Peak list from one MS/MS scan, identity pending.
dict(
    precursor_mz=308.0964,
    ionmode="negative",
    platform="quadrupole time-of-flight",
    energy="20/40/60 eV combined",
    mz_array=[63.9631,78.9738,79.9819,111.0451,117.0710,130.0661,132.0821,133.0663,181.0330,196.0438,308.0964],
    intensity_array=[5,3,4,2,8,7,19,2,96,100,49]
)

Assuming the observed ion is [M-H]-, M is 308.0964 + 1.0073 = 309.1037 Da.
formula_candidates=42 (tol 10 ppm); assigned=C15H19NO4S; error=+0.6 ppm; rdbe=7
Interpretation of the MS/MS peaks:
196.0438 C9H10NO2S-, loss of C6H8O2
181.0330 C9H9O2S-, loss of C6H9NO2
117.0710 C9H9-, loss of C6H9NO4S
79.9819 H2NO2S-, loss of C15H16O2
63.9631 O2S-, loss of C15H18NO2
For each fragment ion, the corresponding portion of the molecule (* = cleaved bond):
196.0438 *NS(=O)(=O)c1ccc2c(c1)CCC2
181.0330 *S(=O)(=O)c1ccc2c(c1)CCC2
117.0710 *c1ccc2c(c1)CCC2
79.9819 *NS(*)(=O)=O
Solution: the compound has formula C15H19NO4S and SMILES CC(NS(=O)(=O)c1ccc2c(c1)CCC2)(C(=O)O)C1CC1.
